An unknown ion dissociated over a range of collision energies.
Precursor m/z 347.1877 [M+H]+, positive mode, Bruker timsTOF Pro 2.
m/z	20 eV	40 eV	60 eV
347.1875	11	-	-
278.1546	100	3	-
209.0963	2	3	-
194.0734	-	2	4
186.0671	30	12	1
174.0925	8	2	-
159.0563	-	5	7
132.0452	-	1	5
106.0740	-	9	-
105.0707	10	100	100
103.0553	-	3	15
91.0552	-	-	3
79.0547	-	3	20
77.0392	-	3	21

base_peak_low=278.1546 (C19H20NO+); base_peak_high=105.0707 (C8H9+)
Formula:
C21H22N4O
Which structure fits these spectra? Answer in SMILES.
c1cccc(Cn2cncn2)c1C(=O)N(Cc1cccc(C)c1)C1CC1
What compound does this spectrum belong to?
N-cyclopropyl-N-[(3-methylphenyl)methyl]-2-[(1H-1,2,4-triazol-1-yl)methyl]benzamide
